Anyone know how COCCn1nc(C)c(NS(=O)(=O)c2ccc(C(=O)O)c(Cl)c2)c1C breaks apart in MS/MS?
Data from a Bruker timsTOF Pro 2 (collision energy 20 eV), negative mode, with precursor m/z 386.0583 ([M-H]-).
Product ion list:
big peaks (over 30%): 306.092
mid-size peaks (5 to 30%): 342.070
small peaks (up to 5%): 174.963
CCS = 179.1
